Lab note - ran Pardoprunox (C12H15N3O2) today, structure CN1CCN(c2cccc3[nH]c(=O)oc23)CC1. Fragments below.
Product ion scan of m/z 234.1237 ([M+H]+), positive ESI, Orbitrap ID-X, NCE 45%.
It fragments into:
strong [> 30 %]	58.065 [C3H8N+],177.066 [C9H9N2O2+]
medium [5–30 %]	70.065 [C4H8N+],134.024 [C7H4NO2+],134.060,149.071 [C8H9N2O+],232.109,234.124 [C12H16N3O2+]
